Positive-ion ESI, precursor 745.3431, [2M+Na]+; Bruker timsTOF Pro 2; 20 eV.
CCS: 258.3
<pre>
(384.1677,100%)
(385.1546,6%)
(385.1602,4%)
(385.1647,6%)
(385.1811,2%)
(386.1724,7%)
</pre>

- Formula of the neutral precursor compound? C18H19N9
